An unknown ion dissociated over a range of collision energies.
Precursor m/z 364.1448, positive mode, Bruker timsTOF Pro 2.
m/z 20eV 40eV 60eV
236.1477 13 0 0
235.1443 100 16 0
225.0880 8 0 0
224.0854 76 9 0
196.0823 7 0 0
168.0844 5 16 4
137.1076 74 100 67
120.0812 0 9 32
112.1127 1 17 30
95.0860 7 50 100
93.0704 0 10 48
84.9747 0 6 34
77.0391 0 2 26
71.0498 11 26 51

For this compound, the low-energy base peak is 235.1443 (C13H19N2O2+) and the high-energy base peak is 95.0860 (C7H11+).
Note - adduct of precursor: [M+H]+. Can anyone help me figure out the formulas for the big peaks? 235.1443 C13H19N2O2+, 224.0854 C10H14N3OS+, 137.1076 C8H13N2+, 120.0812 C8H10N+, 112.1127 C7H14N+, 95.0860 C7H11+, 93.0704 C7H9+, 71.0498 C4H7O+. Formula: C16H21N5O3S. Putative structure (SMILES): O=C(NC1(c2noc(C3CCCO3)n2)CCCCCC1)c1csnn1.
